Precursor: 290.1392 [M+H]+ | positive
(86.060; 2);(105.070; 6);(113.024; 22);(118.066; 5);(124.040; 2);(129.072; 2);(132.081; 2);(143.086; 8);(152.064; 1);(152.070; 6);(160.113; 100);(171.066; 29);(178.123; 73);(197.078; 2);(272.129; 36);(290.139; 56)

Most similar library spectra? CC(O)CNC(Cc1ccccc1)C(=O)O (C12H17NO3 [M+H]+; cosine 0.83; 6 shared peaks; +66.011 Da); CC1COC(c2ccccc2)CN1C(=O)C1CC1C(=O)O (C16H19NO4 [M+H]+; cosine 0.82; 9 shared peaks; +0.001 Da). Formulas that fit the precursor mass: C16H19NO4 (+1.8 ppm), C9H16FN7O3 (+7.1 ppm), C6H18ClF2N9 (-7.8 ppm); 22 CHNOPSFCl formulas within 10 ppm. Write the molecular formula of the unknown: C16H19NO4. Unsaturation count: 8. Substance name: 2-(2-methyl-6-phenylmorpholine-4-carbonyl)cyclopropane-1-carboxylic acid. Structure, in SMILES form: CC1CN(C(=O)C2CC2C(=O)O)CC(c2ccccc2)O1. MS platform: Bruker timsTOF Pro 2. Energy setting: 20 eV. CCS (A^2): 171.4.
